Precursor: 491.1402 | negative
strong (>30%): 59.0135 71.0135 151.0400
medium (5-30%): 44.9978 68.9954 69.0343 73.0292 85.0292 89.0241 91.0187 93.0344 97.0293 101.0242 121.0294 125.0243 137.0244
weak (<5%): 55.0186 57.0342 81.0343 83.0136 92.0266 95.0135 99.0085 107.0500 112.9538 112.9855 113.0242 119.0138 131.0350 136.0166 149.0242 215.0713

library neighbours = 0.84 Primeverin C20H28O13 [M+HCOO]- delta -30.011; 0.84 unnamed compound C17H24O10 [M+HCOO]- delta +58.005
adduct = [M+HCOO]-
formula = C19H26O12
smiles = COC(=O)c1ccccc1OC1OC(COC2OCC(O)C(O)C2O)C(O)C(O)C1O
name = Gaultherin
reported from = Paeonia tenuifolia, Paeonia anomala, Gaultheria pyroloides and 2 more
instrument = Orbitrap ID-X
collision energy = NCE 60
